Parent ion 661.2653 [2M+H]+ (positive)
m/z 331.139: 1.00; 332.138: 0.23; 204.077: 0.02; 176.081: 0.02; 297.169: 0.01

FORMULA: C14H17F3N4O2
SMILES: Cc1nc2cc(=O)[nH]n2c(C)c1CC(=O)N(C)CCC(F)(F)F
INSTRUMENT: Bruker timsTOF Pro 2
COLLISION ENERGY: stepped 20/40/60 eV
CCS: 239.2
